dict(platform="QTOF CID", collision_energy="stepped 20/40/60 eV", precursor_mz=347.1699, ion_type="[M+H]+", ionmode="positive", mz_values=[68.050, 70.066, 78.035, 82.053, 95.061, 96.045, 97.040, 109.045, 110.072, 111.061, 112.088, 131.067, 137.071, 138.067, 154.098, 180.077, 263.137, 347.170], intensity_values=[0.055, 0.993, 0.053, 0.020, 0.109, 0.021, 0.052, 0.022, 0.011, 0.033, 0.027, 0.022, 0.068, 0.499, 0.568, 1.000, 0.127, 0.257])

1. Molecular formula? C15H21F3N4O2
2. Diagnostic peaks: 70.066 = pyrrolinium (proline/pyrrolidine immonium)
3. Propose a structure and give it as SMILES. Cc1nc(C2CCCN2C(=O)NC(C2CCCC2)C(F)(F)F)no1
4. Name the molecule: N-(1-cyclopentyl-2,2,2-trifluoroethyl)-2-(5-methyl-1,2,4-oxadiazol-3-yl)pyrrolidine-1-carboxamide
